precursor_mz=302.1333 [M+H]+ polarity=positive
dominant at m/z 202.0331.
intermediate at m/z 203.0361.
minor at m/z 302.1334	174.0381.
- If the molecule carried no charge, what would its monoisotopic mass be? 301.1249
- Give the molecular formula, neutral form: C16H19N3OS
- Identify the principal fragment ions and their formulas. 202.0331 C11H8NOS+
- Neutral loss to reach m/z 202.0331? C5H12N2
- Structure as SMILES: Cc1nc(-c2ccsc2)ccc1C(=O)N1CCN(C)CC1
- Name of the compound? 1-methyl-4-[2-methyl-6-(thiophen-3-yl)pyridine-3-carbonyl]piperazine
- Instrument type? Bruker timsTOF Pro 2
- Which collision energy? 20 eV
- CCS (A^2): 182.1
